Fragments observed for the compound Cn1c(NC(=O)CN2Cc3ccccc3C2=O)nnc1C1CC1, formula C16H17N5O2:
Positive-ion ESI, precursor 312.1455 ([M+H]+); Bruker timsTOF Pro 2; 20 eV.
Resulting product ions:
{"peak_list": {"139.099": [100, "C6H11N4+"], "146.061": [42, "C9H8NO+"], "174.056": [23, "C10H8NO2+"], "312.147": [97, "C16H18N5O2+"]}}
Collision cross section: 174.1
